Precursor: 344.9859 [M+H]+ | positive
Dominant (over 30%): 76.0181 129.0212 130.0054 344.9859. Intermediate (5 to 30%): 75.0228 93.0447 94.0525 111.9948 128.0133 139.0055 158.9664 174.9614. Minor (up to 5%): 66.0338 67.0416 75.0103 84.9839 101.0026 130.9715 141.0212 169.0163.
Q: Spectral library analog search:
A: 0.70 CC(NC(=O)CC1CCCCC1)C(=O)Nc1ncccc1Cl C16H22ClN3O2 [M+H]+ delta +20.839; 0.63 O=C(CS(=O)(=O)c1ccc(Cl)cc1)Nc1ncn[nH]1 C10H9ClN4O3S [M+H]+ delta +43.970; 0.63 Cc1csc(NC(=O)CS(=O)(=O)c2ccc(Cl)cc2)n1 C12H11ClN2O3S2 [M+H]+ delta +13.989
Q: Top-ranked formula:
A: C13H10Cl2N2O3S
Q: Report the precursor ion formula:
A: C13H11Cl2N2O3S+
Q: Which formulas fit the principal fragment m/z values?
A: 174.9614 C6H4ClO2S+, 139.0055 C6H4ClN2+, 129.0212 C5H6ClN2+, 111.9948 C5H3ClN+, 94.0525 C5H6N2+, 93.0447 C5H5N2+, 76.0181 C5H2N+, 75.0228 C6H3+
Q: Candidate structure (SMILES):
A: O=C(CS(=O)(=O)c1ccc(Cl)cc1)Nc1ccc(Cl)cn1
Q: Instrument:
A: Orbitrap ID-X, MSn scans merged into one pseudo-MS2
Q: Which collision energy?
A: NCE 20/30/40/60 merged
